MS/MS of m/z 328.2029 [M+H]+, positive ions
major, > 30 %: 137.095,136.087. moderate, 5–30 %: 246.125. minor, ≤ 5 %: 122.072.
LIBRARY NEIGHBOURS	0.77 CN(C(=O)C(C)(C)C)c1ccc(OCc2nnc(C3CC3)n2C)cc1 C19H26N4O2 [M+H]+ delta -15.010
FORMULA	C19H25N3O2
SMILES	O(Cc1nnc2n1CCCC2)c1ccc(OC2CCCCC2)cc1
INSTRUMENT	Bruker timsTOF Pro 2
COLLISION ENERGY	40 eV
CCS	192.4
